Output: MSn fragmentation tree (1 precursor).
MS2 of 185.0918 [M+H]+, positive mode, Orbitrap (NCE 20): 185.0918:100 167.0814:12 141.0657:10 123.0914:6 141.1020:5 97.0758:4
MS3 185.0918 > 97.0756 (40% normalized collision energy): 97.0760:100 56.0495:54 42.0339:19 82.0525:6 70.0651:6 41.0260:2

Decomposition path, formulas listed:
C8H13N2O3+ -(C3H4O3)-> C5H9N2+
Formula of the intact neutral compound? C8H12N2O3. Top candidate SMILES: Cc1nn(CCO)c(C)c1C(=O)O.
